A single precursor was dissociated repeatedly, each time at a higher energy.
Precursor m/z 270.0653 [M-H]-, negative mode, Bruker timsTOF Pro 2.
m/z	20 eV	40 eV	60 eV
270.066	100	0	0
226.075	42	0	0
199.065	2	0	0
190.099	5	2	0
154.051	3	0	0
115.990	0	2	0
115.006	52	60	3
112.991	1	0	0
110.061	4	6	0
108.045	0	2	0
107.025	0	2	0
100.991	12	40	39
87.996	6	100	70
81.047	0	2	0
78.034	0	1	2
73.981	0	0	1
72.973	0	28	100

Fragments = 226.075 C10H13ClN3O-; 115.006 C4H4ClN2-; 100.991 C3H2ClN2-
Formula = C11H14ClN3O3
Smiles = Cn1ncc(Cl)c1C(=O)N1CCCCC1C(=O)O
